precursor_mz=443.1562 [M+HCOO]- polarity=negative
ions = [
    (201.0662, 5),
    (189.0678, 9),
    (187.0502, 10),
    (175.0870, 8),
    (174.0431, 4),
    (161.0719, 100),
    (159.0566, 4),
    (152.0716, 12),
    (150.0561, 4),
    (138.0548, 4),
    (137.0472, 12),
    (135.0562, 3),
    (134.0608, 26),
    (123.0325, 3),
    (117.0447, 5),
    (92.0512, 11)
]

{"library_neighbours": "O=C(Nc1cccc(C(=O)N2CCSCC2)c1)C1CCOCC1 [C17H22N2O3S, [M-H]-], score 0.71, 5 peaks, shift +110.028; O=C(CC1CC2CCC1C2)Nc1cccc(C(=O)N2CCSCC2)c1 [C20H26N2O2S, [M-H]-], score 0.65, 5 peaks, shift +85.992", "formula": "C20H22N4O5", "fragments": "161.0719 C9H9N2O-; 152.0716 C8H10NO2-; 134.0608 C8H8NO-", "smiles": "COc1cc(OC)cc(N2CCC(NC(=O)c3cccc(NC(N)=O)c3)C2=O)c1", "instrument": "Bruker timsTOF Pro 2", "collision_energy": "60 eV", "ccs": "209.5"}
